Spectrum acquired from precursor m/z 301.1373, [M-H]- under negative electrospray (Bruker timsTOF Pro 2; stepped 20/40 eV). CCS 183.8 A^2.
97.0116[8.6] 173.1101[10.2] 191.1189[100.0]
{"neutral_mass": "302.1453", "candidate_formulas": "C17H22N2OS (-2.3 ppm), C13H25ClF2O3 (-4.8 ppm), C14H23FN2O2S (-6.1 ppm); 33 CHNOPSFCl formulas within 10 ppm", "formula": "C17H22N2OS", "fragments": "191.1189 C11H15N2O-; 173.1101 C11H13N2-; 97.0116 C5H5S-", "rdbe": "8", "groups": "amide; aniline nitrogen; benzene ring; thiophene", "smiles": "Cc1cc(C)cc(NC(C)C(=O)NCCc2cccs2)c1"}
